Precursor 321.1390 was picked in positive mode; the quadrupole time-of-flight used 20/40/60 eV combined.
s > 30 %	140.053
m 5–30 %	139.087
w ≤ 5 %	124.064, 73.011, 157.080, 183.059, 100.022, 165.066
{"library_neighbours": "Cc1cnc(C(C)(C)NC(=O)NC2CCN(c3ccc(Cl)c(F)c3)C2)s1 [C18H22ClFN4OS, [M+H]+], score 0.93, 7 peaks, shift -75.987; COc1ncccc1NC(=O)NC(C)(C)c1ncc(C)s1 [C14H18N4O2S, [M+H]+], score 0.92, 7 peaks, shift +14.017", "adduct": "[M+H]+", "formula": "C15H20N4O2S", "fragments": "140.053 C7H10NS+; 139.087 C7H11N2O+; 124.064 C6H8N2O+", "smiles": "COc1ncc(C)cc1NC(=O)NC(C)(C)c1nc(C)cs1", "name": "1-(2-methoxy-5-methylpyridin-3-yl)-3-[2-(4-methyl-1,3-thiazol-2-yl)propan-2-yl]urea"}
